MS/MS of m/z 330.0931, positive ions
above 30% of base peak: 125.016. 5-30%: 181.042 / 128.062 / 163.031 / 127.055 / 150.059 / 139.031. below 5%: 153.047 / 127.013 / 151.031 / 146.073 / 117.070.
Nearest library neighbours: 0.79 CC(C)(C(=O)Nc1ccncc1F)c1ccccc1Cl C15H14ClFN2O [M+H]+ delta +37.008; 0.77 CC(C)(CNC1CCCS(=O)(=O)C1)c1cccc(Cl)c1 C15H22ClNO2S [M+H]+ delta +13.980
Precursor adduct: [M+H]+
Monoisotopic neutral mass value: 329.0852
Empirical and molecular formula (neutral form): C15H20ClNO3S
Top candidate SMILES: CC1C(NC(=O)CCCc2ccc(Cl)cc2)CCS1(=O)=O
MS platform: Bruker timsTOF Pro 2
Energy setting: 40 eV
Collision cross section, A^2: 174.3
